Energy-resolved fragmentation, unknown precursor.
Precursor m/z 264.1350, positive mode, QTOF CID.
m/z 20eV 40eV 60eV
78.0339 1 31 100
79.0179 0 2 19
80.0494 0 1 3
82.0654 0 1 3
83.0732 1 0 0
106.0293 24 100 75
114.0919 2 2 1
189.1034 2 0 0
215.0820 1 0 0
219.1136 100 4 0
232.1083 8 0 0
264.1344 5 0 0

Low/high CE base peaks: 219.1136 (C12H15N2O2+) / 78.0339 (C5H4N+).
Adduct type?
[M+H]+
Peak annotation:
219.1136 C12H15N2O2+; 106.0293 C6H4NO+; 79.0179 C5H3O+; 78.0339 C5H4N+
Q: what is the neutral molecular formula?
C13H17N3O3
Elucidated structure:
COCC1(C(N)=O)CCCN1Cc1ccc(C#N)o1
